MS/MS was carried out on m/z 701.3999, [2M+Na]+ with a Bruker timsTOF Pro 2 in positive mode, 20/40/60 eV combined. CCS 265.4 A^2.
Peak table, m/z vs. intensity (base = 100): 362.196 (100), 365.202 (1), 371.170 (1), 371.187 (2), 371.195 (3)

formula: C19H25N5O
fragments: 362.196 C19H25N5NaO+
rdbe: 10
